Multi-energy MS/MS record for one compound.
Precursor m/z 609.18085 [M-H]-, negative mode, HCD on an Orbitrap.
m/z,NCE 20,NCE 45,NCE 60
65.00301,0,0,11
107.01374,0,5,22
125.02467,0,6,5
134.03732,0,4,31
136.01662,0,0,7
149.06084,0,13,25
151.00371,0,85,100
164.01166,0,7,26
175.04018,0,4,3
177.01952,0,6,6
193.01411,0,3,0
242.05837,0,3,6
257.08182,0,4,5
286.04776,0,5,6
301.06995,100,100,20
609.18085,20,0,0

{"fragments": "164.01166 C8H4O4-, 151.00371 C7H3O4-, 149.06084 C9H9O2-, 134.03732 C8H6O2-, 107.01374 C6H3O2-, 65.00301 C4HO-", "formula": "C28H34O15", "class": "Phenylpropanoids and polyketides > Flavonoids > Flavonoid glycosides", "smiles": "c1cc(C2CC(=O)c3c(O)cc(OC4OC(CO)C(O)C(O)C4OC4OC(C)C(O)C(O)C4O)cc3O2)cc(OC)c1O"}
